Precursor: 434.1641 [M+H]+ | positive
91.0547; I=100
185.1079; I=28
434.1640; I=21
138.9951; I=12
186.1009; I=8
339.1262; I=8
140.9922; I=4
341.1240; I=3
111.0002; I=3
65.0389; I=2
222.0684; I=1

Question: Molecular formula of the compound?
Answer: C25H24ClN3O2
Question: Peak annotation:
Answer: 339.1262 C20H20ClN2O+, 186.1009 C11H12N3+, 185.1079 C12H13N2+, 138.9951 C7H4ClO+, 91.0547 C7H7+
Question: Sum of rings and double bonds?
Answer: 15
Question: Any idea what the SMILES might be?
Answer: c1ccccc1CN(C(=O)C1CCN(C(=O)c2ccc(Cl)cc2)CC1)c1ccncc1
Question: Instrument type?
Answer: Bruker timsTOF Pro 2
Question: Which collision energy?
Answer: 20/40/60 eV combined
Question: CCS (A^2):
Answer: 215.0
